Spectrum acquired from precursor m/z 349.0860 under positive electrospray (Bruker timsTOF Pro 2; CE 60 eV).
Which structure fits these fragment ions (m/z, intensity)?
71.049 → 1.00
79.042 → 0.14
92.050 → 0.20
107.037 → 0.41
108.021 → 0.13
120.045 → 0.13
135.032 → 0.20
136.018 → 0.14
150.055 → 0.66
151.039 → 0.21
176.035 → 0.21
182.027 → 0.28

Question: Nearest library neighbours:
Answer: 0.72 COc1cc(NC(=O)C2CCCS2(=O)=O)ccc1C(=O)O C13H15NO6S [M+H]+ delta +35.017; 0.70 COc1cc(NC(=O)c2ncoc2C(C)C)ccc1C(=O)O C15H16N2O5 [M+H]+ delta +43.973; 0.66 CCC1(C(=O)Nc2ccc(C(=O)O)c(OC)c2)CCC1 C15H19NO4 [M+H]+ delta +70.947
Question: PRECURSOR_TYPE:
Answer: [M+H]+
Question: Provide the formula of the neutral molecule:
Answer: C16H16N2O5S
Question: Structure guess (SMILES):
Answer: COc1cc(NC(=O)c2csc(C3CCCO3)n2)ccc1C(=O)O
